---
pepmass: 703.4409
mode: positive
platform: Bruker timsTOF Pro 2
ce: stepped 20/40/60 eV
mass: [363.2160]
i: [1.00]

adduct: [2M+Na]+
formula: C20H28N4O
precursor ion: C40H56N8NaO2+
